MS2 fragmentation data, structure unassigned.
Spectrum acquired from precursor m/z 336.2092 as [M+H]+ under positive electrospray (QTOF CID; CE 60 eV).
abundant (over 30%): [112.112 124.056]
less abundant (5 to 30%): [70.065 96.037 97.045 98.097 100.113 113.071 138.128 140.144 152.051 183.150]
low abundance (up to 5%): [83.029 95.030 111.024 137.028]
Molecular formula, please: C18H26FN3O2. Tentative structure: CC1CCN(CCCNC(=O)C(=O)N(C)c2ccc(F)cc2)CC1.
